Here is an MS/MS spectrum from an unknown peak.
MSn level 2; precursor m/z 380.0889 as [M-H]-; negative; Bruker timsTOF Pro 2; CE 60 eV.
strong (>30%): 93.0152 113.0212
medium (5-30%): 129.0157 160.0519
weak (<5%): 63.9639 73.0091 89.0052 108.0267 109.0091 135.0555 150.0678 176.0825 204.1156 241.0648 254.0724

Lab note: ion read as [M-H]-, so M = 380.0889 + 1.0073 = 381.0962 Da.
145 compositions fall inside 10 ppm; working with C17H17F2N3O3S (+0.8 ppm; RDBE 10).
How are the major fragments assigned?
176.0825 C9H10N3O-, loss of C8H6F2O2S
160.0519 C8H6N3O-, loss of C9H10F2O2S
135.0555 C7H7N2O-, loss of C10H9F2NO2S
113.0212 C6H3F2-, loss of C11H13N3O3S
Interpreted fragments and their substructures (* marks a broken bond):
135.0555 *Nc1cc(C(N)=O)ccc1*
113.0212 *c1ccc(F)cc1F
The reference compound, O=C(N)c1ccc(N2CCCC2)c(NS(=O)(=O)c2ccc(F)cc2F)c1, has the formula C17H17F2N3O3S.
